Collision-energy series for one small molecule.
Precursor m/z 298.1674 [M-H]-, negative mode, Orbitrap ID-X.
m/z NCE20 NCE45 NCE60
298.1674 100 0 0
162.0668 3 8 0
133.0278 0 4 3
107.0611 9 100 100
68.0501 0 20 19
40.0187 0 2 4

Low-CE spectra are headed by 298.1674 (C16H20N5O-); high-CE spectra are headed by 107.0611 (C6H7N2-).
Question: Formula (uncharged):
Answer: C16H21N5O
Question: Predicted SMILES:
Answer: CCCc1nccnc1NC(=O)c1cc(C2CC2)nn1CC
